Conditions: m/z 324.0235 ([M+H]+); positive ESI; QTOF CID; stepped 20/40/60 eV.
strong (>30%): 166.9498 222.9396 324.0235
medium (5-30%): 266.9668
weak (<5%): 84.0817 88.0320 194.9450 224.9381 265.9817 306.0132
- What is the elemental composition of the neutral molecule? C14H14BrNO3
- What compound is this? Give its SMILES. CC1CN(C(=O)c2cc3cccc(Br)c3o2)CCO1
- Name: 4-(7-bromo-1-benzofuran-2-carbonyl)-2-methylmorpholine
